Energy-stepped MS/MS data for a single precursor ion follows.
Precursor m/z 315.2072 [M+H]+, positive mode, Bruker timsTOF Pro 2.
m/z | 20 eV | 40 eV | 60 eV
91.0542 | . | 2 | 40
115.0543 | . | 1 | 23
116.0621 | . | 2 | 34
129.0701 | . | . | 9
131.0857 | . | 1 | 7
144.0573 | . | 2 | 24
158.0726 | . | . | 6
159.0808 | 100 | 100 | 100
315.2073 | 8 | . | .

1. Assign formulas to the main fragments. 159.0808 C11H11O+, 144.0573 C10H8O+, 116.0621 C9H8+, 115.0543 C9H7+, 91.0542 C7H7+
2. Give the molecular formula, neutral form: C19H26N2O2
3. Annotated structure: CNC(=O)CC1CCN(Cc2cc3cc(C)c(C)cc3o2)CC1
4. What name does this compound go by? 2-{1-[(5,6-dimethyl-1-benzofuran-2-yl)methyl]piperidin-4-yl}-N-methylacetamide
